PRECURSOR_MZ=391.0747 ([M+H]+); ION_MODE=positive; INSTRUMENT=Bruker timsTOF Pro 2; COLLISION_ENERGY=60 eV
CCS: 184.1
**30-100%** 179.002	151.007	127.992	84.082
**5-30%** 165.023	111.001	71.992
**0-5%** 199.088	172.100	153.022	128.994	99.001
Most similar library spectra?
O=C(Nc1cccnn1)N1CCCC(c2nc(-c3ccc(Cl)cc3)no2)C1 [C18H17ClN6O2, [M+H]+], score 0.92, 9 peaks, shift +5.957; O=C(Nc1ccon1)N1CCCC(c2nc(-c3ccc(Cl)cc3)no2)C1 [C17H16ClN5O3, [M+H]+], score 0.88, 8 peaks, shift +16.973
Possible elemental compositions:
C16H15ClN6O2S (+2.2 ppm), C15H17Cl2FN4O3 (+3.2 ppm), C13H19Cl2F3N4S (+3.8 ppm), C14H25ClFO3PS2 (+4.9 ppm), C18H15F5O2S (-9.9 ppm); 207 CHNOPSFCl formulas within 10 ppm
What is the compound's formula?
C16H15ClN6O2S
Fragment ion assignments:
151.007 C5H3N4S+; 127.992 C3H2N3OS+; 84.082 C5H10N+
Suggested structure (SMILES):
O=C(Nc1cnns1)N1CCCC(c2nc(-c3ccc(Cl)cc3)no2)C1
